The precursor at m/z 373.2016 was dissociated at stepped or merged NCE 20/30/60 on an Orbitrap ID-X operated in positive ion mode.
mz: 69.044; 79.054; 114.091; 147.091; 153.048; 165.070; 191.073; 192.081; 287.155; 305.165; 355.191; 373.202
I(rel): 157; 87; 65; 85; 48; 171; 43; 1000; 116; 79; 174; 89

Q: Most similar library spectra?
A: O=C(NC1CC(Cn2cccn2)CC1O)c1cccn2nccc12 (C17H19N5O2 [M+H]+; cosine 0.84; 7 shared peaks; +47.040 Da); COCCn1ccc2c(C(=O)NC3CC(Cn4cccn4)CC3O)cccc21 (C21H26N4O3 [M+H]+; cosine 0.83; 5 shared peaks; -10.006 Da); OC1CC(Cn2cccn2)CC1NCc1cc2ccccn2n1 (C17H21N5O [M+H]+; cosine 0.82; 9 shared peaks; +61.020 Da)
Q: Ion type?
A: [M+H]+
Q: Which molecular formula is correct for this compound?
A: C23H24N4O
Q: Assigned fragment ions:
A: 355.191 C23H23N4+, 192.081 C14H10N+, 165.070 C13H9+
Q: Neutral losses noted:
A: H2O (water) to 355.191
Q: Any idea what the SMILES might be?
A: N#Cc1ccccc1-c1ccc(CNC2CC(Cn3cccn3)CC2O)cc1
